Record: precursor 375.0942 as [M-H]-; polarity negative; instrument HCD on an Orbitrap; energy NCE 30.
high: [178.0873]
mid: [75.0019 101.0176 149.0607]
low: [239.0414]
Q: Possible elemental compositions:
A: C19H18ClF5 (-0.6 ppm), C19H21ClN2O2S (+0.7 ppm), C18H23Cl2FO3 (+1.7 ppm), C13H17FN4O8 (-4.2 ppm); 73 CHNOPSFCl formulas within 5 ppm
Q: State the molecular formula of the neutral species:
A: C19H21ClN2O2S
Q: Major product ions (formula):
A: 178.0873 C10H12NO2-; 149.0607 C9H9O2-; 101.0176 C3H5N2S-; 75.0019 CH3N2S-
Q: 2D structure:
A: Oc1cc2c(cc1O)CN(C(=S)NCCc1ccc(Cl)cc1)CCC2
Q: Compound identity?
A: TO0A0464
